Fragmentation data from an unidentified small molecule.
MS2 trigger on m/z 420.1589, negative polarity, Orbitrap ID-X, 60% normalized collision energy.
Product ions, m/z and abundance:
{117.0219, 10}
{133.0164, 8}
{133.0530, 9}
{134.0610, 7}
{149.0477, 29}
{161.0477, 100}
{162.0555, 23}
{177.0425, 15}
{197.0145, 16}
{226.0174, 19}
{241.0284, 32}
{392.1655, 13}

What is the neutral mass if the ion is [M-H]-? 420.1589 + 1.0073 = 421.1662 Da.
Formula: C20H27N3O5S, -2.3 ppm, RDBE 9 (one of 73 candidates at 5 ppm).
MS2 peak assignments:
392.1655 C19H26N3O4S-, loss of carbon monoxide (CO)
241.0284 C9H9N2O4S-, loss of C11H17NO
226.0174 C9H8NO4S-, loss of C11H18N2O
197.0145 C8H7NO3S-, loss of C12H19N2O2
162.0555 C9H8NO2-, loss of C11H18N2O3S
161.0477 C9H7NO2-, loss of C11H19N2O3S
149.0477 C8H7NO2-, loss of C12H19N2O3S
133.0530 C8H7NO-, loss of C12H19N2O4S
117.0219 C7H3NO-, loss of C13H23N2O4S
Everything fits CC1Oc2ccc(S(=O)(=O)N3CCC(C(=O)NC4CCCC4)CC3)cc2NC1=O, a C20H27N3O5S molecule.
